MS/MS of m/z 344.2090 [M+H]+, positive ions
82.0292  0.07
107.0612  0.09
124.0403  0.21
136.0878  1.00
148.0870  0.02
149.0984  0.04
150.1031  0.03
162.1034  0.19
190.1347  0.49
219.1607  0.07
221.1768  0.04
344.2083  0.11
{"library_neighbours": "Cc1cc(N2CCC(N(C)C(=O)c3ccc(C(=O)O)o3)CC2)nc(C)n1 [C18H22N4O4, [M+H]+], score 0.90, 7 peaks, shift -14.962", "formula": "C18H25N5O2", "smiles": "Cc1cc(N2CCC(N(C)C(=O)c3c(C)noc3C)CC2)nc(C)n1", "name": "N-[1-(2,6-dimethylpyrimidin-4-yl)piperidin-4-yl]-N,3,5-trimethyl-1,2-oxazole-4-carboxamide", "instrument": "Bruker timsTOF Pro 2", "collision_energy": "40 eV", "ccs": "189.9"}
